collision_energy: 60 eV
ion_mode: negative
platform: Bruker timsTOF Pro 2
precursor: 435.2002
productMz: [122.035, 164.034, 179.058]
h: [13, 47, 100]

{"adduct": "[M+HCOO]-", "candidate_formulas": "C18H26N6O4 (+1.1 ppm), C14H31FN2O9 (+1.6 ppm), C23H31FO2S (-2.3 ppm), C21H30F4S (+4.0 ppm), C17H30N2O8 (+4.6 ppm); 76 CHNOPSFCl formulas within 10 ppm", "formula": "C18H26N6O4", "rdbe": "9", "groups": "amide, pyrrolidine, imidazole, pyrimidine", "smiles": "CC(NC(=O)CCCn1cnc2c1c(=O)n(C)c(=O)n2C)C(=O)N1CCCC1"}
